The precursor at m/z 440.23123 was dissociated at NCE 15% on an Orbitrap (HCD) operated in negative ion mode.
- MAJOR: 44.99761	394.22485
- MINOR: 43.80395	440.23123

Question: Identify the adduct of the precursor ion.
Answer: [M+HCOO]-
Question: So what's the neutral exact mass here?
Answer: 395.2321
Question: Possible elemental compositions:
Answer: C20H34N3O3P (-1.9 ppm), C13H31FN9O2P (+2.0 ppm), C22H29N5O2 (+2.3 ppm), C14H30F5N5O2 (+2.7 ppm), C17H30ClN9 (+4.4 ppm); 19 CHNOPSFCl formulas within 5 ppm
Question: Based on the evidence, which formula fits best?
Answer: C22H29N5O2
Question: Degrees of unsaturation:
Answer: 11
Question: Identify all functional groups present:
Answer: amide, methoxy, benzene ring, piperidine, pyrimidine
Question: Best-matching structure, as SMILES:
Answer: COc1cccc(NC(=O)CCC2CCN(c3cc(NC4CC4)ncn3)CC2)c1
Question: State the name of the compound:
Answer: 3-{1-[6-(cyclopropylamino)pyrimidin-4-yl]piperidin-4-yl}-N-(3-methoxyphenyl)propanamide
